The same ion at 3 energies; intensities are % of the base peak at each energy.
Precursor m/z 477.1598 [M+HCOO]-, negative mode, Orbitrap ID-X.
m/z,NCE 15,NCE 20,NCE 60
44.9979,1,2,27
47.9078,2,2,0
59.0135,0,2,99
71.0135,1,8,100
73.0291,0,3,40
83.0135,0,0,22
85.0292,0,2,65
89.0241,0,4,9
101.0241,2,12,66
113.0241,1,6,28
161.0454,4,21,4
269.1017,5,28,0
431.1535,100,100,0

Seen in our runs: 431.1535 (C19H27O11-) tops the low-energy scan, 71.0135 (C3H3O2-) tops the high-energy scan.
{"fragments": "431.1535 C19H27O11-, 269.1017 C13H17O6-, 161.0454 C6H9O5-, 113.0241 C5H5O3-, 101.0241 C4H5O3-, 85.0292 C4H5O2-, 83.0135 C4H3O2-, 73.0291 C3H5O2-", "formula": "C19H28O11", "name": "Benzyl gentiobioside", "smiles": "OCC1OC(OCC2OC(OCc3ccccc3)C(O)C(O)C2O)C(O)C(O)C1O", "reported_from": "Prunus persica, Prunus cerasus"}
